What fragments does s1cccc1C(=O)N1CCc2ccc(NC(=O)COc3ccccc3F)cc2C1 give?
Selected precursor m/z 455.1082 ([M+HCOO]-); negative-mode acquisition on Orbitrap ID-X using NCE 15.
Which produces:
       m/z   Relative annotation
--------------------------------
   44.9976          2
  361.1006         15 C21H17N2O2S-
  389.0960         16 C22H17N2O3S-
  409.1021        100 C22H18FN2O3S-
